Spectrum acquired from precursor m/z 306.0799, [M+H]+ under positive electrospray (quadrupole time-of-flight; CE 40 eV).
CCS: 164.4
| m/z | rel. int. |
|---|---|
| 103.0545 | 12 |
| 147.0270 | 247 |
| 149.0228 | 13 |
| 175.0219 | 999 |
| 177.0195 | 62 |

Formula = C15H15NO4S
Smiles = Cc1c(C(=O)N2CCOC(C(=O)O)C2)sc2ccccc12
